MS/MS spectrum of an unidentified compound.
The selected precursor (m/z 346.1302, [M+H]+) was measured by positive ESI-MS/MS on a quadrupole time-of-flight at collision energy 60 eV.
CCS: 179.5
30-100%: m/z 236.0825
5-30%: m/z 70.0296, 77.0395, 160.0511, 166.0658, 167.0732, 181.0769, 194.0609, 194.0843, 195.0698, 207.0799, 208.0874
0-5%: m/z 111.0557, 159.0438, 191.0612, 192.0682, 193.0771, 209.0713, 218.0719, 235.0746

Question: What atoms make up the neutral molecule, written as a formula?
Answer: C19H15N5O2
Question: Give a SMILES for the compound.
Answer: COc1cc(C(=O)Nc2nc3ccccc3n2-c2ccccc2)ncn1
